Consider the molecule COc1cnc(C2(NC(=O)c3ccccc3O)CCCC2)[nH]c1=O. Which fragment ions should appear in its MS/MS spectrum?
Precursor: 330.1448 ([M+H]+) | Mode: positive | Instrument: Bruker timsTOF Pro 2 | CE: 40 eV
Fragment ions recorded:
peak_list <- data.frame(mz = c(193.098, 121.029, 165.066, 178.074, 150.082, 127.051, 191.082, 163.051),
  intensity = c(100, 13, 11, 7, 5, 3, 3, 2),
  ion = c("C10H13N2O2+", "C7H5O2+", "C8H9N2O2+", "C9H10N2O2+", "C8H10N2O+", "C5H7N2O2+", "C10H11N2O2+", "C8H7N2O2+"))
CCS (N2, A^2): 178.2
